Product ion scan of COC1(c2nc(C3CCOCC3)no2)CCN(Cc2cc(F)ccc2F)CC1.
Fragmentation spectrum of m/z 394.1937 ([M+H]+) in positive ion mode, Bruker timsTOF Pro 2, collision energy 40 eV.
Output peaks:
83.0496;5 (C5H7O+), 98.0607;17, 110.0605;4 (C6H8NO+), 123.0560;24, 127.0361;100 (C7H5F2+), 134.0970;2, 156.0628;48 (C8H8F2N+), 162.0924;7, 182.0786;3 (C10H10F2N+), 190.0875;11, 208.0943;13 (C12H12F2N+), 224.0889;2 (C12H12F2NO+), 240.1206;39 (C13H16F2NO+), 278.1108;4 (C14H14F2N3O+), 362.1689;16 (C19H22F2N3O2+)
Ion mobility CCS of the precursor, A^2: 198.4
